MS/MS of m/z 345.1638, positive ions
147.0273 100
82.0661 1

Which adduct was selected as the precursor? [M+H]+
Proposed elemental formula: C19H24N2O2S
Can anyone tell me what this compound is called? 4-{1-[(1-benzothiophen-3-yl)methyl]piperidine-4-carbonyl}morpholine
Elucidated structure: O=C(C1CCN(Cc2csc3ccccc23)CC1)N1CCOCC1
Which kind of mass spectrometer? Bruker timsTOF Pro 2
CE: 40 eV
Collision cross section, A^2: 182.1
